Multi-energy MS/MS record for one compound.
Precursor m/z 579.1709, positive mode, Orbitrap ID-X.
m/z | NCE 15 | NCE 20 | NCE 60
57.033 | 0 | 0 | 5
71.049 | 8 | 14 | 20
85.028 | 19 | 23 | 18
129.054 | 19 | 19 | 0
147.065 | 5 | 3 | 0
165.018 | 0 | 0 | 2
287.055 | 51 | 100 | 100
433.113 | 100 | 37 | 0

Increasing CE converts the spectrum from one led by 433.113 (C21H21O10+) to one led by 287.055 (C15H11O6+).
{"adduct": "[M+H]+", "fragments": "433.113 C21H21O10+; 287.055 C15H11O6+; 129.054 C6H9O3+; 85.028 C4H5O2+; 71.049 C4H7O+", "formula": "C27H30O14", "class": "Flavonoid glycosides", "smiles": "CC1OC(Oc2cc(O)c3c(=O)c(OC4OC(C)C(O)C(O)C4O)c(-c4ccc(O)cc4)oc3c2)C(O)C(O)C1O", "name": "Kaempferitrin"}
